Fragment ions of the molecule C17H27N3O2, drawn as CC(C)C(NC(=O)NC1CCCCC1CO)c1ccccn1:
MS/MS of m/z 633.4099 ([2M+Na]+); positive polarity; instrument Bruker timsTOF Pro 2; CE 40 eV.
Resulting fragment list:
328.200:100 173.105:15 152.106:10 199.086:7 178.084:2
Ion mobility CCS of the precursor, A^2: 258.1
